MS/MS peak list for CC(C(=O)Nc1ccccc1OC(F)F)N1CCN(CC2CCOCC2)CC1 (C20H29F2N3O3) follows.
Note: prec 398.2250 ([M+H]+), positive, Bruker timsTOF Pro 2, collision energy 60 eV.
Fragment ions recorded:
79.0548=9%(C6H7+)  81.0703=8%(C6H9+)  84.0812=46%(C5H10N+)  97.0652=38%(C6H9O+)  97.0766=79%(C5H9N2+)  99.0808=22%(C6H11O+)  111.0925=18%(C6H11N2+)  112.0999=100%(C6H12N2+)  154.1226=8%(C9H16NO+)  182.1417=53%(C10H18N2O+)  196.1578=8%(C11H20N2O+)  211.1808=19%(C12H23N2O+)
Ion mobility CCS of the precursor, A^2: 190.5
